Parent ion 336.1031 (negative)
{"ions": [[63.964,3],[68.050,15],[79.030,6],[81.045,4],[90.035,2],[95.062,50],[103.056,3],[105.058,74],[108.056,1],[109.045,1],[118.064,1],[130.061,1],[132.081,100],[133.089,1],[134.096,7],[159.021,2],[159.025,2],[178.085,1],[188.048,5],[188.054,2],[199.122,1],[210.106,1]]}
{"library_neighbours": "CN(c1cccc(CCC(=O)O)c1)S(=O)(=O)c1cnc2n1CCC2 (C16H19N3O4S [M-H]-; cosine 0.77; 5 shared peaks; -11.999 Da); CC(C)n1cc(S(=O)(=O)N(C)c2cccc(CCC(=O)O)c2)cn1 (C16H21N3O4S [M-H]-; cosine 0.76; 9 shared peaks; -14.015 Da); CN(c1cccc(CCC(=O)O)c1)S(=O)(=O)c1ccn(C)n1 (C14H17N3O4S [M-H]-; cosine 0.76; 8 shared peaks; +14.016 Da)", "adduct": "[M-H]-", "candidate_formulas": "C15H19N3O4S (+2.2 ppm), C12H18ClF2N5O2 (-4.0 ppm), C15H20ClN5S (-7.2 ppm); 69 CHNOPSFCl formulas within 10 ppm", "formula": "C15H19N3O4S", "fragments": "134.096 C9H12N-, 132.081 C9H10N-, 105.058 C7H7N-, 95.062 C5H7N2-, 79.030 C4H3N2-", "smiles": "Cc1cnn(C)c1S(=O)(=O)N(C)c1cccc(CCC(=O)O)c1", "instrument": "Bruker timsTOF Pro 2", "collision_energy": "60 eV", "ccs": "173.7"}
